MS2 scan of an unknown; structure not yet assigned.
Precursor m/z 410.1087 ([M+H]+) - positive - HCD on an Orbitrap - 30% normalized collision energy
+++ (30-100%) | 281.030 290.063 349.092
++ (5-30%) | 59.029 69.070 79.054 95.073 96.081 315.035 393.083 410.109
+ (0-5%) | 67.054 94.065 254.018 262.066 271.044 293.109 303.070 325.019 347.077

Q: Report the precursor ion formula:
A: C19H19ClF2N3O3+
Q: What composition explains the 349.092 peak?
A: C18H16ClF2N2O+
Q: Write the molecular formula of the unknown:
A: C19H18ClF2N3O3
Q: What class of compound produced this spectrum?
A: Quinolines and derivatives / Quinoline carboxylic acids
Q: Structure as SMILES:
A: c1(F)cc2c(=O)c(C(=O)O)cn(C3CC3F)c2c(Cl)c1N1CC(N)C2(CC2)C1
Q: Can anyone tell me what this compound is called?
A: Sitafloxacin
